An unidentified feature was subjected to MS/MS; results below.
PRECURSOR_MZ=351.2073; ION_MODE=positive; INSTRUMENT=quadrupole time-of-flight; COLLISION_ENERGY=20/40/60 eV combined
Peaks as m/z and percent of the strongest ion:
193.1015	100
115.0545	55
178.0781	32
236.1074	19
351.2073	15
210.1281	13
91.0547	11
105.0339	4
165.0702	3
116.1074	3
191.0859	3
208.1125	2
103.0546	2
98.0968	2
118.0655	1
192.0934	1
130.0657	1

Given [M+H]+, one obtains M = 351.2073 - 1.0073 = 350.2000 Da.
Even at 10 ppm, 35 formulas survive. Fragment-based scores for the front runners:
C13H28FN6O2P +1.4 ppm, 83%
C22H26N2O2 +1.7 ppm, 100%
C18H22N8 +9.4 ppm, 90%
C27H26 -9.8 ppm, 82%
The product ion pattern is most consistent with C22H26N2O2 (mass error +1.7 ppm, RDBE 11).
Given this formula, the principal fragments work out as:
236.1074 C16H14NO+, loss of C6H13NO
210.1281 C15H16N+, loss of C7H11NO2
193.1015 C15H13+, loss of C7H14N2O2
178.0781 C14H10+, loss of C8H17N2O2
115.0545 C9H7+, loss of C13H20N2O2
Identified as O=C(NCCC1CCOC1)N1Cc2ccccc2CC1c1ccccc1 (molecular formula C22H26N2O2).
